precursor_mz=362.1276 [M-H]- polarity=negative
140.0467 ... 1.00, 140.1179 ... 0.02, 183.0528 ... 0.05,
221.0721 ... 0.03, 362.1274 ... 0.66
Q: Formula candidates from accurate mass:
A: C13H19F2N5O5 (-1.5 ppm), C16H18FN5O4 (+1.6 ppm), C10H22N9O2PS (-1.7 ppm), C18H25Cl2F2N (+4.6 ppm), C11H24F3N5OS2 (-7.1 ppm); 85 CHNOPSFCl formulas within 10 ppm
Q: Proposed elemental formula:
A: C16H18FN5O4
Q: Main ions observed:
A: 183.0528 C6H7N4O3-, 140.0467 C5H6N3O2-
Q: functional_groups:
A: amide, nitro, benzene ring, pyrazole, aryl fluoride
Q: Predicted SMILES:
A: CCc1[nH]nc(C(=O)NCC(Cc2ccc(F)cc2)C(N)=O)c1[N+](=O)[O-]
Q: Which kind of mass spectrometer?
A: Bruker timsTOF Pro 2
Q: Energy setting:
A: 20 eV
Q: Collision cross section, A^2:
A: 186.9
